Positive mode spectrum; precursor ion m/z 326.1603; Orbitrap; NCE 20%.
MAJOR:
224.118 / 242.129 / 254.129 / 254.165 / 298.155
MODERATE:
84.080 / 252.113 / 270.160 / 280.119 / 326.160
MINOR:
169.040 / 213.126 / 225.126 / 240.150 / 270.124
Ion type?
[M+H]+
Proposed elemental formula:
C17H19N5O2
What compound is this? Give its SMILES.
CCOC(=O)c1nnn2c1nc(N1CCCCC1)c1ccccc12
